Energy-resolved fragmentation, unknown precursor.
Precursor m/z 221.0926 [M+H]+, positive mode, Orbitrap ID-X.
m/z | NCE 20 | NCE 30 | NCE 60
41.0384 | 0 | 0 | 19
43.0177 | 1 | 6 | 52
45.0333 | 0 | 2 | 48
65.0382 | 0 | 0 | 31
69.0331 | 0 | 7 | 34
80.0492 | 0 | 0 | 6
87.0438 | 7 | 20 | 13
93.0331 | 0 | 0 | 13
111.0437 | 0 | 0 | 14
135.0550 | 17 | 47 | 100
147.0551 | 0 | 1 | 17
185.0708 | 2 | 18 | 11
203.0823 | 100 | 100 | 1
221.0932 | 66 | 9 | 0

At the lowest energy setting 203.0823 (C11H11N2O2+) is the base peak; at the highest, 135.0550 (C7H7N2O+) is.
fragments	203.0823 C11H11N2O2+, 185.0708 C11H9N2O+, 147.0551 C8H7N2O+, 135.0550 C7H7N2O+, 87.0438 C4H7O2+, 69.0331 C4H5O+, 45.0333 C2H5O+, 43.0177 C2H3O+
formula	C11H12N2O3
smiles	O=C(O)CCCNc1nc2ccccc2o1
